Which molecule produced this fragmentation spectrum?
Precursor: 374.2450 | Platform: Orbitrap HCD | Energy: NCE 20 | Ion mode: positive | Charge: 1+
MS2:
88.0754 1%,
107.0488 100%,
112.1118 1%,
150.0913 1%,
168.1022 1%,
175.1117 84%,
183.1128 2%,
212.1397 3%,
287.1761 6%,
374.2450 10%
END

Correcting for [M+H]+, the parent compound comes out at 374.2450 - 1.0073 = 373.2377 Da.
Accurate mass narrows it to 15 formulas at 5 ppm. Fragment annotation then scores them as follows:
C18H32FN3O4 +0.1 ppm, 58%
C19H36NO4P -1.3 ppm, 57%
C14H31N9OS +1.3 ppm, 100%
C21H31N3O3 +3.2 ppm, 100%
Candidate C21H31N3O3 preferred (+3.2 ppm, RDBE 8); candidates such as C14H31N9OS achieve the same coverage only with more heteroatom kinds.
The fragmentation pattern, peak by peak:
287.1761 C17H23N2O2+, loss of morpholine (C4H9NO)
212.1397 C10H18N3O2+, loss of C11H14O
175.1117 C12H15O+, loss of C9H17N3O2
107.0488 C7H7O+, loss of C14H25N3O2; hydroxybenzyl
Putative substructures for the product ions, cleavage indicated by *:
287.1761 *C1CCN(C(=O)NCc2ccc(OC3CCCC3)cc2)C1
212.1397 *CNC(=O)N1CCC(N2CCOCC2)C1
175.1117 *Cc1ccc(OC2CCCC2)cc1
107.0488 *Cc1ccc(O*)cc1
Identified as c1cc(CNC(=O)N2CCC(N3CCOCC3)C2)ccc1OC1CCCC1 (molecular formula C21H31N3O3).
